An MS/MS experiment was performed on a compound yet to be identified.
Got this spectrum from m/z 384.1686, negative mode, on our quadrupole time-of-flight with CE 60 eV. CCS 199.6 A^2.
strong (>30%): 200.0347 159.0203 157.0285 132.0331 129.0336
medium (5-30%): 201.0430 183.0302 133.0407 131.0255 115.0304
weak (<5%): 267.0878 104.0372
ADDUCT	[M-H]-
FORMULA	C19H23N5O4
SMILES	CC(C)(C)OC(=O)NC1(c2noc(-c3cccc4[nH]c(=O)[nH]c34)n2)CCCC1
